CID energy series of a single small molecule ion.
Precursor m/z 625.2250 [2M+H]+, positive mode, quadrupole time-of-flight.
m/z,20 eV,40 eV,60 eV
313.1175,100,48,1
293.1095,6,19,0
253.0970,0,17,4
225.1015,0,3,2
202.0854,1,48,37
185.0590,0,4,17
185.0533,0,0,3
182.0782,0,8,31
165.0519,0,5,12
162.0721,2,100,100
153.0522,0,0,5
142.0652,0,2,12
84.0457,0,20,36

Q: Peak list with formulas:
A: 293.1095 C15H15F2N2O2+; 142.0652 C10H8N+; 84.0457 C4H6NO+
Q: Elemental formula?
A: C15H15F3N2O2
Q: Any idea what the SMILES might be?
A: O=C1CCC(C(=O)NC2CC2c2ccccc2C(F)(F)F)N1
